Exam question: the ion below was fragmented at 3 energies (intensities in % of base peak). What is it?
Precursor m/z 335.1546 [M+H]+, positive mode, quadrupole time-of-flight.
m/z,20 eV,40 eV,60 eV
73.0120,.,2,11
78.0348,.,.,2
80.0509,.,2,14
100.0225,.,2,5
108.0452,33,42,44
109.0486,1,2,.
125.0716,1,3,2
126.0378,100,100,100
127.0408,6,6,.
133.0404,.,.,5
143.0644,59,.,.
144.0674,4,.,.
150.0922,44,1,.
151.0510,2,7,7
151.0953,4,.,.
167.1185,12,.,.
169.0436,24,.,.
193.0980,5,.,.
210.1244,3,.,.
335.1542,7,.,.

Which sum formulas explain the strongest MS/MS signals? 169.0436 C7H9N2OS+, 167.1185 C9H15N2O+, 150.0922 C9H12NO+, 143.0644 C6H11N2S+, 126.0378 C6H8NS+, 108.0452 C6H6NO+, 80.0509 C5H6N+
Empirical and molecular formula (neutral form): C16H22N4O2S
SMILES: N(Cc1ccc(OCCC)nc1)C(=O)NC(C)c1nc(C)cs1
Name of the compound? 3-[1-(4-methyl-1,3-thiazol-2-yl)ethyl]-1-[(6-propoxypyridin-3-yl)methyl]urea
